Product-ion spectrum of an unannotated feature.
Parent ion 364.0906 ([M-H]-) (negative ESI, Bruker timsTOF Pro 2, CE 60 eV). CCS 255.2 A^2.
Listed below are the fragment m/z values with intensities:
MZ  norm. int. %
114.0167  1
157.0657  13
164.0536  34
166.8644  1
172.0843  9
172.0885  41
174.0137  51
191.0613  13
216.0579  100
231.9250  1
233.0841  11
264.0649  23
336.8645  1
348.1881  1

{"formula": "C15H19N5O2S2", "smiles": "CNC(=O)NC(=O)CSc1nc(N)c2c3c(sc2n1)CC(C)CC3"}
